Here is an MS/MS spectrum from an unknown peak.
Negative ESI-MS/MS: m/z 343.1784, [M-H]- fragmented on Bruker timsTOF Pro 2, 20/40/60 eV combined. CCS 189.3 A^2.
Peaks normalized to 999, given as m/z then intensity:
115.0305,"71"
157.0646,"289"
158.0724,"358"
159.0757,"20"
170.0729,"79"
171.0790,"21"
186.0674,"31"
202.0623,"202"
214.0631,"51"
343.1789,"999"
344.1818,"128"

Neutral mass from [M-H]-: 343.1784 + 1.0073 = 344.1857 Da.
Searched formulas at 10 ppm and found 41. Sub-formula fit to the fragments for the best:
C11H24N10OS +0.4 ppm, 81%
C16H29N2O4P -2.4 ppm, 84%
C18H24N4O3 +2.4 ppm, 90%
C16H26F2N4S +3.1 ppm, 81%
Best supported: C18H24N4O3, mass error +2.4 ppm, RDBE 9.
Reading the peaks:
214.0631 C11H8N3O2-, loss of C7H15NO
202.0623 C10H8N3O2-, loss of C8H15NO
186.0674 C10H8N3O-, loss of C8H15NO2
170.0729 C10H8N3-, loss of C8H15NO3
158.0724 C9H8N3-, loss of C9H15NO3
Parts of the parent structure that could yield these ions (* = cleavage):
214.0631 *COC(=O)c1cccc(-c2n[nH]c(C)n2)c1
202.0623 *OC(=O)c1cccc(-c2n[nH]c(C)n2)c1
186.0674 *C(=O)c1cccc(-c2n[nH]c(C)n2)c1
158.0724 *c1cccc(-c2n[nH]c(C)n2)c1
All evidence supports C18H24N4O3 with the connectivity Cc1nc(-c2cccc(C(=O)OCC(=O)N(C(C)C)C(C)C)c2)n[nH]1.
